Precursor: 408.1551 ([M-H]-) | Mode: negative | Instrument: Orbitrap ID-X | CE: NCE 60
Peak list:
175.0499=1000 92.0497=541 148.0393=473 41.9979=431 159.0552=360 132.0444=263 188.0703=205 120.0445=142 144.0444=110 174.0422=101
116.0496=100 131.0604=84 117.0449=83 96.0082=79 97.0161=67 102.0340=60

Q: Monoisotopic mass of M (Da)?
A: 409.1638
Q: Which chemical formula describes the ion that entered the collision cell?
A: C22H22N3O5-
Q: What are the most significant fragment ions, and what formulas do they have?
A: 188.0703 C11H10NO2-, 175.0499 C9H7N2O2-, 159.0552 C9H7N2O-, 148.0393 C8H6NO2-, 132.0444 C8H6NO-, 120.0445 C7H6NO-, 92.0497 C6H6N-, 41.9979 CNO-
Q: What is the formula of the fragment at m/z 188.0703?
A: C11H10NO2-
Q: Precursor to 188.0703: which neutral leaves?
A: C11H12N2O3
Q: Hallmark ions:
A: 41.9979 = cyanate
Q: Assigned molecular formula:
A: C22H23N3O5
Q: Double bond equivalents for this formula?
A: 13
Q: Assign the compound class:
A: Organic acids and derivatives > Carboxylic acids and derivatives > Amino acids, peptides, and analogues
Q: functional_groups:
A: ester, amide, lactam, methoxy, benzene ring
Q: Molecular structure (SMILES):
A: COC(=O)C(Cc1ccccc1)NC(=O)CCC1NC(=O)c2ccccc2NC1=O
